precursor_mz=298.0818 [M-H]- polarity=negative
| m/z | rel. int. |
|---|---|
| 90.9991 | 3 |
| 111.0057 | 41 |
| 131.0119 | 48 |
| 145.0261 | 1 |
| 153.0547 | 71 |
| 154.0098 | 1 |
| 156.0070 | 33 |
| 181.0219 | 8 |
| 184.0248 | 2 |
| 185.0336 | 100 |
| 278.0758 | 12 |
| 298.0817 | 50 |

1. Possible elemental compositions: C15H16ClF2NO (+0.8 ppm), C8H18N3O7P (+2.8 ppm), C13H12F3N3O2 (+3.1 ppm); 39 CHNOPSFCl formulas within 10 ppm
2. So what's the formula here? C13H12F3N3O2
3. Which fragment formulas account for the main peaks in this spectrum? 278.0758 C13H10F2N3O2-, 131.0119 C6H2F3-, 111.0057 C6HF2-
4. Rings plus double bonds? 8
5. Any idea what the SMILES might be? Fc1cc(CNc2nnc(C3CCCO3)o2)cc(F)c1F
6. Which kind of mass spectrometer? Bruker timsTOF Pro 2
7. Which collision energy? stepped 20/40/60 eV
8. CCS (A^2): 168.0
